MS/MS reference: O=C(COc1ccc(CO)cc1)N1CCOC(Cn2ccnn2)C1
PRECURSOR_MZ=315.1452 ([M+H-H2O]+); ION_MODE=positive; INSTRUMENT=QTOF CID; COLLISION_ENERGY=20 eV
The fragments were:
Large | 209.104 [C9H13N4O2+]; 315.145 [C16H19N4O3+]
Medium | 100.076 [C5H10NO+]; 153.077 [C6H9N4O+]; 160.076 [C10H10NO+]; 204.102 [C12H14NO2+]; 287.139
Small | 98.061 [C5H8NO+]; 112.077 [C6H10NO+]; 174.093 [C11H12NO+]; 186.092 [C12H12NO+]; 202.087 [C12H12NO2+]; 232.098 [C13H14NO3+]; 260.129
